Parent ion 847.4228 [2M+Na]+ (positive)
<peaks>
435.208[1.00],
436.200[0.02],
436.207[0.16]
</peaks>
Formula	C24H29FN2O3
Instrument	Bruker timsTOF Pro 2
Collision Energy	40 eV
Ccs	275.6
